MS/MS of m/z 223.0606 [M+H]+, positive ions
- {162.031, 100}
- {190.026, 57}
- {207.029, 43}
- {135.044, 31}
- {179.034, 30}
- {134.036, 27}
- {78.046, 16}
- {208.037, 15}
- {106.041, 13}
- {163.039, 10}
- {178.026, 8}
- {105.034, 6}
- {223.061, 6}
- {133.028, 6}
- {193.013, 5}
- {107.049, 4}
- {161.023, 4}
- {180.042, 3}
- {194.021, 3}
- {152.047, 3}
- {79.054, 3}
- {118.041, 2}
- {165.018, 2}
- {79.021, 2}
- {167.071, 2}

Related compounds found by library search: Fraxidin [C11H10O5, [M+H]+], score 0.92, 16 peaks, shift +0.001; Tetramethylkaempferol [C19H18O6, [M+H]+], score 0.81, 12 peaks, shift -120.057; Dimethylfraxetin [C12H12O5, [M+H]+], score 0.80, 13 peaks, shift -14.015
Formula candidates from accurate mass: C12H14S2 (-1.7 ppm), C11H10O5 (+2.3 ppm), C8H11FO6 (-2.9 ppm), C9H12F2O2S (+3.2 ppm); 6 CHNOPSFCl formulas within 5 ppm
Candidate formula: C11H10O5
Precursor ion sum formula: C11H11O5+
Any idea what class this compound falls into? Hydroxycoumarins
NP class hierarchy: Shikimates and Phenylpropanoids; Coumarins; Simple coumarins
Resolved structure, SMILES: COc1cc2ccc(=O)oc2c(OC)c1O
Common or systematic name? Isofraxidin
Reported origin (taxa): Eleutherococcus senticosus, Artemisia minor and others
Which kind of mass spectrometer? Orbitrap ID-X
Energy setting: 45% (normalized)
